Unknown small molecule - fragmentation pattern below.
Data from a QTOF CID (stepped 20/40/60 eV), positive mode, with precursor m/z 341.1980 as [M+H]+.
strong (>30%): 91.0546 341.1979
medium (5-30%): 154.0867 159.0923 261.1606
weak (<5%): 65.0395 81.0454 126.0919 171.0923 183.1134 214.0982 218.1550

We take [M+H]+, so the intact neutral weighs 341.1980 - 1.0073 = 340.1907 Da.
With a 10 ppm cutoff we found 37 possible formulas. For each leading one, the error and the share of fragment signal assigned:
C16H25FN4O3 -1.0 ppm, 96%
C19H24N4O2 +2.3 ppm, 99%
C17H29N2O3P -2.5 ppm, 96%
C12H21FN10O +6.9 ppm, 84%
C16H28N4O2S -7.6 ppm, 96%
Assigned: C19H24N4O2; ppm error +2.3; rings + double bonds 10.
Assigned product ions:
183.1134 C9H15N2O2+, loss of C10H10N2
171.0923 C11H11N2+, loss of C8H14N2O2
159.0923 C10H11N2+, loss of C9H14N2O2
154.0867 C8H12NO2+, loss of C11H13N3
91.0546 C7H7+, loss of C12H18N4O2; benzyl/tropylium
Q: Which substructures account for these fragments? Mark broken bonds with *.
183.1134 *CNC(=O)N1CC2(CCOCC2)C1
171.0923 *Cc1cnn(Cc2ccccc2)c1
159.0923 *c1cnn(Cc2ccccc2)c1
154.0867 *C(=O)N1CC2(CCOCC2)C1
In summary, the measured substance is O=C(NCc1cnn(Cc2ccccc2)c1)N1CC2(CCOCC2)C1, of composition C19H24N4O2.
